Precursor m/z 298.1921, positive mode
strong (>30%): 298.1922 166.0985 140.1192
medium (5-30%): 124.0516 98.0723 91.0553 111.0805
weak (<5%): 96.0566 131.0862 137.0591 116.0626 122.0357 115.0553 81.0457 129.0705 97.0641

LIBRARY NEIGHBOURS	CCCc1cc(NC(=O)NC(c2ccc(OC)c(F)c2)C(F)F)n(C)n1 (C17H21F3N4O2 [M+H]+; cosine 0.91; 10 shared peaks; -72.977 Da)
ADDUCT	[M+H]+
CANDIDATE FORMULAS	C15H24FN3O2 (-1.5 ppm), C18H23N3O (+2.4 ppm), C8H24FN9S (-3.8 ppm); 15 CHNOPSFCl formulas within 10 ppm
FORMULA	C18H23N3O
FRAGMENTS	166.0985 C8H12N3O+; 140.1192 C7H14N3+; 124.0516 C5H6N3O+; 98.0723 C4H8N3+; 91.0553 C7H7+
DIAGNOSTIC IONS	91.0553 = benzyl/tropylium
GROUPS	amide, benzene ring, pyrazole
SMILES	CCCc1cc(NC(=O)CC2CC2c2ccccc2)n(C)n1
INSTRUMENT	Bruker timsTOF Pro 2
COLLISION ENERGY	20/40/60 eV combined
CCS	175.0
